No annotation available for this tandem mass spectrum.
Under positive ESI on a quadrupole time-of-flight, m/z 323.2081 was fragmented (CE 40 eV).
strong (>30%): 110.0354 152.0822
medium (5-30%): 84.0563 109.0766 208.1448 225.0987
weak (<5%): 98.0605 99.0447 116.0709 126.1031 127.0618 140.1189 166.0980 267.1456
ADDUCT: [M+H]+
NEUTRAL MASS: 322.2005
PRECURSOR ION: C16H27N4O3+
FRAGMENTS: 225.0987 C9H13N4O3+, 208.1448 C11H18N3O+, 166.0980 C8H12N3O+, 152.0822 C7H10N3O+, 109.0766 C6H9N2+
FORMULA: C16H26N4O3
RDBE: 6
GROUPS: carboxylic acid, urea, pyrazole
SMILES: CC(C)Cn1ncc(NC(=O)NC2CC(C(=O)O)C2)c1C(C)C
